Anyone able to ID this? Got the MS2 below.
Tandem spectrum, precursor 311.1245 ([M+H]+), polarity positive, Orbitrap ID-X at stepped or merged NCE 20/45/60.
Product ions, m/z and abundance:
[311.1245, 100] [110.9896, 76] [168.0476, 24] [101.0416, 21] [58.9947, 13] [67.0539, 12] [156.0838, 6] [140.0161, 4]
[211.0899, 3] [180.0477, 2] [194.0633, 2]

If [M+H]+ is correct, the neutral compound is 311.1245 - 1.0073 = 310.1172 Da.
Within 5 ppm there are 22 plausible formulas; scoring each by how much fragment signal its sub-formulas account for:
C15H22N2OS2 -0.4 ppm, 100%
C13H24FO3PS +1.4 ppm, 77%
C12H20F2N2O3S +3.1 ppm, 97%
C17H23ClOS +4.5 ppm, 75%
C8H19FN8S2 +4.5 ppm, 31%
In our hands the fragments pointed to C15H22N2OS2: -0.4 ppm, RDBE 6.
Annotated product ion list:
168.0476 C8H10NOS+, loss of C7H13NS
110.9896 C5H3OS+, loss of C10H20N2S
101.0416 C5H9S+, loss of C10H14N2OS
67.0539 C5H7+, loss of C10H16N2OS2
58.9947 C2H3S+, loss of C13H20N2OS
Substructures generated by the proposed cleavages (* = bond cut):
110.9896 *C(=O)c1cccs1
101.0416 *C1CCSCC1
ID: O=C(c1cccs1)N1CCCN(C2CCSCC2)CC1  FORMULA: C15H22N2OS2
